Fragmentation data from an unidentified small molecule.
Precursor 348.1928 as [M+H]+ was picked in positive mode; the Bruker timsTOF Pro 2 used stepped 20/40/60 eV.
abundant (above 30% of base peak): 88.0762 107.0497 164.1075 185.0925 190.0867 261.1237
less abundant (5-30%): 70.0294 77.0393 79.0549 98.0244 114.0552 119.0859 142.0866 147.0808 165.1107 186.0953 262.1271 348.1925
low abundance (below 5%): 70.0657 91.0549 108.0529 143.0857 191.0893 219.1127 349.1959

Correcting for [M+H]+, the parent compound comes out at 348.1928 - 1.0073 = 347.1855 Da.
Formula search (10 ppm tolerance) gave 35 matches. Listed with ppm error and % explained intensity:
C18H25N3O4 +2.9 ppm, 87%
C12H26N7O3P +5.9 ppm, 86%
C11H22FN9O3 +7.4 ppm, 81%
Given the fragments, C18H25N3O4 is the most plausible formula (+2.9 ppm; RDBE 8).
Here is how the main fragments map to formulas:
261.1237 C14H17N2O3+, loss of morpholine (C4H9NO)
190.0867 C11H12NO2+, loss of C7H14N2O2
185.0925 C8H13N2O3+, loss of C10H13NO
164.1075 C10H14NO+, loss of C8H12N2O3
147.0808 C10H11O+, loss of C8H15N3O3
142.0866 C7H12NO2+, loss of C11H14N2O2
114.0552 C5H8NO2+, loss of C13H18N2O2
107.0497 C7H7O+, loss of C11H19N3O3
88.0762 C4H10NO+, loss of C14H16N2O3
Result: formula C18H25N3O4, SMILES C(=O)(NCCC(=O)N1CCOCC1)N1Cc2ccccc2OC(C)C1
